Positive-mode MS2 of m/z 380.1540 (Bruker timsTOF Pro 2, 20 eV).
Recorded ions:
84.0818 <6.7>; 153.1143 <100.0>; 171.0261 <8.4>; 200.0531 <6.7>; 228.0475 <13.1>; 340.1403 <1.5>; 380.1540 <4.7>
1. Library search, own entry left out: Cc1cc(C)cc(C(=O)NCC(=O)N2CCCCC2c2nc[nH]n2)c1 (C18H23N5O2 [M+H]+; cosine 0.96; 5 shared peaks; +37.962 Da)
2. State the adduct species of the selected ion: [M+H]+
3. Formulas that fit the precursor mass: C19H23ClFN3O2 (+1.2 ppm), C14H28F3NO3S2 (+1.2 ppm), C17H19F2N5O3 (+3.0 ppm), C12H28ClFN3O5P (+7.4 ppm); 93 CHNOPSFCl formulas within 10 ppm
4. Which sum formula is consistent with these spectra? C17H19F2N5O3
5. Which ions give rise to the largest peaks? 228.0475 C10H8F2NO3+; 200.0531 C9H8F2NO2+; 171.0261 C8H5F2O2+; 84.0818 C5H10N+
6. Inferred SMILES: N1(C(=O)CNC(=O)c2ccccc2OC(F)F)CCCCC1c1nc[nH]n1
